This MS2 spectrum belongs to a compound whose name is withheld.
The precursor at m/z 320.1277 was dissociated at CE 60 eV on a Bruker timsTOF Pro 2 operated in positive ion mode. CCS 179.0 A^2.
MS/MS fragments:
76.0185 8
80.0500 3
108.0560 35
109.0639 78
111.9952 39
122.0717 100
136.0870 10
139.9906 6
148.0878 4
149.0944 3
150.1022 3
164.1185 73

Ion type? [M+H]+
Suggest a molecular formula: C15H18ClN5O
Output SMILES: O=C(NCCc1nnc2n1CCCCC2)c1cncc(Cl)c1
